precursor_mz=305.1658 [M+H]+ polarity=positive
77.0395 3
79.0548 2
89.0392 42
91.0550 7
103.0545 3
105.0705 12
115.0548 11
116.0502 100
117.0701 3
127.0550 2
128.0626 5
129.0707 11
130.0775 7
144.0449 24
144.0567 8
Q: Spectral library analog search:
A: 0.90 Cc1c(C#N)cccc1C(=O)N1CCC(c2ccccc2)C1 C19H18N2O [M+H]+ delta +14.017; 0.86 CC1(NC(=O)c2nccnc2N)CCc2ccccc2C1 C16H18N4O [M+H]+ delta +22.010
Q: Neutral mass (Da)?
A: 304.1576
Q: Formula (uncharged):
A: C20H20N2O
Q: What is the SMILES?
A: Cc1ccccc1C1CCN(C(=O)c2cccc(CC#N)c2)C1
Q: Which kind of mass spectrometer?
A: Bruker timsTOF Pro 2
Q: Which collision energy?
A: 60 eV
Q: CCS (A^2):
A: 178.1
